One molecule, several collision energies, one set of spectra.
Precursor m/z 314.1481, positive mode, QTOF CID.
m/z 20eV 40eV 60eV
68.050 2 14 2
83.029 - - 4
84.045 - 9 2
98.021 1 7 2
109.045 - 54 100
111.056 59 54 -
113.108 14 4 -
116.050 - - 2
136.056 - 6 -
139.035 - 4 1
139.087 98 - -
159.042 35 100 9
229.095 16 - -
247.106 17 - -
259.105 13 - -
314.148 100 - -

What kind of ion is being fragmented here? [M+H]+
Top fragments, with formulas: 259.105 C12H14F3N2O+; 247.106 C11H14F3N2O+; 229.095 C11H12F3N2+; 159.042 C8H6F3+; 139.087 C7H11N2O+; 113.108 C6H13N2+; 111.056 C5H7N2O+; 68.050 C4H6N+
Elemental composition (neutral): C15H18F3N3O
SMILES: CCN(CC(C)C#N)C(=O)NC(c1ccccc1)C(F)(F)F
